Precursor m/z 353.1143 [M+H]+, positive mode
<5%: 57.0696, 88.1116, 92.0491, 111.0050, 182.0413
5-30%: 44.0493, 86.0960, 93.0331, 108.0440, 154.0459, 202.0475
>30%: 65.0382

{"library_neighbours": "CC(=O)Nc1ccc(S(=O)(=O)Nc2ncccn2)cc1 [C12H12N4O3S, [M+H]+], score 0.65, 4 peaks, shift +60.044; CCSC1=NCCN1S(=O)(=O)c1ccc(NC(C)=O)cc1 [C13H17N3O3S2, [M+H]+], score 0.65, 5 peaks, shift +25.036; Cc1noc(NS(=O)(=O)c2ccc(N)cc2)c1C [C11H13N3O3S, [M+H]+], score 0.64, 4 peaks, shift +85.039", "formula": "C14H19F3N2O3S", "fragments": "202.0475 C9H7F3NO+; 182.0413 C9H6F2NO+; 154.0459 C8H6F2N+; 86.0960 C5H12N+; 44.0493 C2H6N+", "rdbe": "5", "smiles": "CCCCN(C)S(=O)(=O)c1ccc(NC(=O)CC(F)(F)F)cc1", "instrument": "Orbitrap ID-X", "collision_energy": "60% (normalized)"}
